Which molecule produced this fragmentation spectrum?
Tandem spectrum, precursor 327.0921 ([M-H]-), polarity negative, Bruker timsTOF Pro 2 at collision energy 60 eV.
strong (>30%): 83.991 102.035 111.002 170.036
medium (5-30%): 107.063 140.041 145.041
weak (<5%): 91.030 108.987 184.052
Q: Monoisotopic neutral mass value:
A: 328.0994
Q: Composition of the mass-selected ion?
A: C16H15N4O2S-
Q: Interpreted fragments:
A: 170.036 C9H4N3O-, 145.041 C8H5N2O-, 111.002 C4H3N2S-, 102.035 C7H4N-, 83.991 C3H2NS-
Q: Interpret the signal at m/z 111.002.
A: C4H3N2S-
Q: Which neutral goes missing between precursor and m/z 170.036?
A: C7H11NOS
Q: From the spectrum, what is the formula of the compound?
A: C16H16N4O2S
Q: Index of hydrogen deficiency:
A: 11
Q: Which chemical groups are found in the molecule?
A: amide; benzene ring; thiazole
Q: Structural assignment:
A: CCCc1cnc(NC(=O)c2ccccc2-c2nnc(C)o2)s1
